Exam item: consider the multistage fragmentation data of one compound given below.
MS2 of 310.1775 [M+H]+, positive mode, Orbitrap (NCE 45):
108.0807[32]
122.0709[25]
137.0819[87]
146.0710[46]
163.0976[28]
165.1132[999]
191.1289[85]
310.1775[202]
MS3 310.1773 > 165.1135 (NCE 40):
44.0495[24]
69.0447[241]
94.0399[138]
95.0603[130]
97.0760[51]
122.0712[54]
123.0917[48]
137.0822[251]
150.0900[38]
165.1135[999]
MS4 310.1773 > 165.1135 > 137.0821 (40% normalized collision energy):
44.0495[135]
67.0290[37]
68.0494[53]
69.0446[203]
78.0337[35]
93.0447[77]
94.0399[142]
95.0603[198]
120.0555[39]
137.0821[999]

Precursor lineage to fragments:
C16H20N7+ -(C8H7N3)-> C8H13N4+ -(C2H4)-> C6H9N4+
Top-ranked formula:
C16H19N7
Structure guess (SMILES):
CCNc1ccnc(N2CCN(c3cccnc3C#N)CC2)n1
